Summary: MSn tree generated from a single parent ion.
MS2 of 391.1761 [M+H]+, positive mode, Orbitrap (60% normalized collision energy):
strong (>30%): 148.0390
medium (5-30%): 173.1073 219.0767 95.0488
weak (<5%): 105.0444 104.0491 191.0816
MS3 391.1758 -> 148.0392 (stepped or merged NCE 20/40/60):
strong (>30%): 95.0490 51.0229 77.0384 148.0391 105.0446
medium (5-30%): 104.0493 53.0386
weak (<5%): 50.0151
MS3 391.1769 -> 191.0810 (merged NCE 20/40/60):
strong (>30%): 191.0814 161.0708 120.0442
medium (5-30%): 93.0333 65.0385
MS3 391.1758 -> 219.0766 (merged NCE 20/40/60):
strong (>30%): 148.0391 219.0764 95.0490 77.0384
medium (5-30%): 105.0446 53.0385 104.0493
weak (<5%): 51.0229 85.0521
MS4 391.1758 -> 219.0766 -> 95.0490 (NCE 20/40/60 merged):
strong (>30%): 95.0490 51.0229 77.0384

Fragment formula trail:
C22H23N4O3+ -(C14H17N3O)-> C8H6NO2+
C22H23N4O3+ -(C12H12N2O)-> C10H11N2O2+
C22H23N4O3+ -(C11H12N2)-> C11H11N2O3+
{"formula": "C22H22N4O3", "smiles": "Cc1nn(CCNC(=O)Cn2c(=O)oc3ccccc32)c(C)c1-c1ccccc1"}
